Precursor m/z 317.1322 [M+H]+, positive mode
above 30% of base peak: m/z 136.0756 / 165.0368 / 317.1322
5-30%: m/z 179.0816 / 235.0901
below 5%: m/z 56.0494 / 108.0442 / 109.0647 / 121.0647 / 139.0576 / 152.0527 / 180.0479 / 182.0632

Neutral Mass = 316.1245
Candidate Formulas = C11H19F3N2O5 (+1.0 ppm), C17H20N2O2S (+1.2 ppm), C16H22ClFO3 (+2.4 ppm); 25 CHNOPSFCl formulas within 5 ppm
Formula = C17H20N2O2S
Smiles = CCC(=NNC(=O)c1csc2c1CCCC2)c1ccc(C)o1
Instrument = Orbitrap ID-X
Collision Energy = NCE 20
